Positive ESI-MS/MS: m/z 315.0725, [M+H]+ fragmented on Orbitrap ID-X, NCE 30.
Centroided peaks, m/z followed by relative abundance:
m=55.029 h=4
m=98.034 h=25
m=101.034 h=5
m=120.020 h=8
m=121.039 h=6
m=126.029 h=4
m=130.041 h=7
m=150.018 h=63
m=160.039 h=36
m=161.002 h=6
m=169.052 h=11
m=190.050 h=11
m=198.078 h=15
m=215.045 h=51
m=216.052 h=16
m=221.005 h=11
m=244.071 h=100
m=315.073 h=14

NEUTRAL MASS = 314.0651
FORMULA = C14H10N4O5
SMILES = O=C1CN(N=Cc2ccc(-c3ccc([N+](=O)[O-])cc3)o2)C(=O)N1
NAME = dantrolene
